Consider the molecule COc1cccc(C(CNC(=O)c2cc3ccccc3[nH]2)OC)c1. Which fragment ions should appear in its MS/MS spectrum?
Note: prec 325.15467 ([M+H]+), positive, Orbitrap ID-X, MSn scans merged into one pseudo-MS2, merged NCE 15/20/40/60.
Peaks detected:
63.02284   62 [C5H3+]; 89.03846   999 [C7H5+]; 116.04938   279 [C8H6N+]
134.05985   30 [C8H8NO+]; 144.04433   971 [C9H6NO+]; 176.06205   49
176.07061   28 [C10H10NO2+]; 204.08080   79; 205.08862   118
206.09639   47; 217.08865   23; 218.09647   36
233.08360   143; 235.09922   28; 250.12260   165
261.07841   56 [C17H11NO2+]; 276.10204   434 [C18H14NO2+]; 293.12865   498 [C18H17N2O2+]
